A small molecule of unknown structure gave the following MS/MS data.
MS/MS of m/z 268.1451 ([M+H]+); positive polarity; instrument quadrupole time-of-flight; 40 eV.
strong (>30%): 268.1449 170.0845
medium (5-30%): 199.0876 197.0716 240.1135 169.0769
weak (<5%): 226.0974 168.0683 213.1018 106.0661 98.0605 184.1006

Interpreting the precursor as [M+H]+ gives M = 268.1451 - 1.0073, i.e. 267.1378 Da.
There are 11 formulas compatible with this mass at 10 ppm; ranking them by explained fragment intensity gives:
C16H17N3O +2.5 ppm, 100%
C8H21N5O3S +4.9 ppm, 99%
C9H14FN9 +8.2 ppm, 66%
C8H19ClFN7 +1.4 ppm, 47%
C11H17F4N3 +7.3 ppm, 29%
Tied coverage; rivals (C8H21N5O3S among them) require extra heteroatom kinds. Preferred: C16H17N3O, +2.5 ppm, RDBE 10.
Peak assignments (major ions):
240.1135 C14H14N3O+, loss of ethylene (C2H4)
226.0974 C13H12N3O+, loss of C3H6
199.0876 C12H11N2O+, loss of C4H7N
197.0716 C12H9N2O+, loss of pyrrolidine (C4H9N)
170.0845 C11H10N2+, loss of C5H8NO
169.0769 C11H9N2+, loss of C5H9NO
Matched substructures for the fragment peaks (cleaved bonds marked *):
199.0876 *C(=O)c1ccc(Nc2ccncc2)cc1
197.0716 *C(=O)c1ccc(Nc2ccncc2)cc1
170.0845 *c1ccc(Nc2ccncc2)cc1
169.0769 *c1ccc(Nc2ccncc2)cc1
The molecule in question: N-[4-(pyrrolidine-1-carbonyl)phenyl]pyridin-4-amine (C16H17N3O), SMILES O=C(c1ccc(Nc2ccncc2)cc1)N1CCCC1.
